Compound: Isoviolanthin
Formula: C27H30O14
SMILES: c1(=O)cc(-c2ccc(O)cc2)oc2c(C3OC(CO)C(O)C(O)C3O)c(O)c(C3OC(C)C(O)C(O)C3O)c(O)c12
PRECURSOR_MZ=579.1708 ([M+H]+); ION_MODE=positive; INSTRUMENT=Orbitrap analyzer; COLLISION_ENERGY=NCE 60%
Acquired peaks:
+++ [over 30%]: 69.033 [C4H5O+], 121.028, 294.052 [C17H10O5+], 295.060 [C17H11O5+], 307.060 [C18H11O5+], 321.076 [C19H13O5+], 325.071 [C18H13O6+], 337.071 [C19H13O6+], 351.086 [C20H15O6+], 375.087 [C22H15O6+]
++ [5 to 30%]: 308.068 [C18H12O5+], 309.076 [C18H13O5+], 335.091 [C20H15O5+], 347.091, 349.070 [C20H13O6+], 359.091, 377.102 [C22H17O6+], 379.081 [C21H15O7+], 387.086, 405.097 [C23H17O7+]
